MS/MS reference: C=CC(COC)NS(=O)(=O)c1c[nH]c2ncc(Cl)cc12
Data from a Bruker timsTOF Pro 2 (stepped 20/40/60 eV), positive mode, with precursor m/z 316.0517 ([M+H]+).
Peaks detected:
Strong [> 30 %]	152.0143 167.0013 214.9684 316.0525
Medium [5–30 %]	85.0657 102.0920 111.9954 117.0452 125.0032 151.0065 169.0171 231.9950
